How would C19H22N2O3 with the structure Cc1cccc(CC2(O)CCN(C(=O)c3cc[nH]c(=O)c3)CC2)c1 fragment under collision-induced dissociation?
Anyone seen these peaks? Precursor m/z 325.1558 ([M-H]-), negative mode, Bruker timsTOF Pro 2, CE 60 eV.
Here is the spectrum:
# Dominant (> 30 %)
94.030 [C5H4NO-]; 137.036 [C6H5N2O2-]; 149.035 [C7H5N2O2-]
# Intermediate (5–30 %)
219.078 [C11H11N2O3-]; 93.022 [C5H3NO-]; 69.034 [C4H5O-]; 105.071 [C8H9-]
# Minor (≤ 5 %)
119.024 [C6H3N2O-]; 108.044 [C6H6NO-]; 107.038 [C6H5NO-]; 96.045 [C5H6NO-]; 122.023 [C6H4NO2-]
